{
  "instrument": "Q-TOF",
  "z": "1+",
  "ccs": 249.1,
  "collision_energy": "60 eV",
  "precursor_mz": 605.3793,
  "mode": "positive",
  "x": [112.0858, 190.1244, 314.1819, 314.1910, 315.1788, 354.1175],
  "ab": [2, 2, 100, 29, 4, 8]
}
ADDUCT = [2M+Na]+
FORMULA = C16H25N3O2
SMILES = CCC1OCCCC1C(=O)N1CCC(c2ncc[nH]2)CC1
